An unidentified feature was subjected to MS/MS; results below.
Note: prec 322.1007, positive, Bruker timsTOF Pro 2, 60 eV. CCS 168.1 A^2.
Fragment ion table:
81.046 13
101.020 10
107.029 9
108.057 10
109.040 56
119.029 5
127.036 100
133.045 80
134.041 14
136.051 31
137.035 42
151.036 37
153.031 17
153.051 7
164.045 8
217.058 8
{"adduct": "[M+H]+", "neutral_mass": "321.0925", "precursor_ion": "C15H14F2N3O3+", "fragments": "137.035 C6H5N2O2+; 133.045 C9H6F+; 127.036 C7H5F2+", "formula": "C15H13F2N3O3", "smiles": "Cn1ncc(C(=O)O)c1C(=O)NC1CC1c1cccc(F)c1F"}
